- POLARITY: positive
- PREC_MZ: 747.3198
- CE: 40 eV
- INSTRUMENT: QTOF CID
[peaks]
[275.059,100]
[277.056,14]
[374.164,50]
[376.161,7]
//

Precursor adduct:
[2M+H]+
What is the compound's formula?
C20H24ClN3O2
Substructure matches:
amide; aniline nitrogen; benzene ring; pyridine; piperidine; aryl chloride
Candidate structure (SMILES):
CC1CCCCN1C(=O)c1ccc(NCc2ccn(C)c(=O)c2)cc1Cl
